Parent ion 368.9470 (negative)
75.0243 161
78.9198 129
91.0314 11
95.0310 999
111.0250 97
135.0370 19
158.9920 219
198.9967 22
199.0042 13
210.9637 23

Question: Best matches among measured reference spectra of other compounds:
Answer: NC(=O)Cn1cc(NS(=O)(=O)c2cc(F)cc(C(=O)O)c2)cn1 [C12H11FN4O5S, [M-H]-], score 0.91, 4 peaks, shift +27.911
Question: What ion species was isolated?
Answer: [M-H]-
Question: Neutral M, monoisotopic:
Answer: 369.9535
Question: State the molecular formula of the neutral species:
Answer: C12H8BrFN4O2S
Question: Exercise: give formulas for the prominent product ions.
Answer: 158.9920 C6H4FO2S-, 95.0310 C6H4F-, 75.0243 C6H3-
Question: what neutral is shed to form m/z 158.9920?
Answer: C6H3BrN4
Question: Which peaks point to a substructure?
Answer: 78.9198 = bromide
Question: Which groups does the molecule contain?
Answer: sulfonamide; benzene ring; pyridine; aryl fluoride; aryl bromide
Question: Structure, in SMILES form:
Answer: Brc1ccc2nc(NS(=O)(=O)c3cccc(F)c3)nn2c1
Question: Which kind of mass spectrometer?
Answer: Bruker timsTOF Pro 2
Question: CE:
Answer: 60 eV
Question: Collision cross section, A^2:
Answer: 172.0
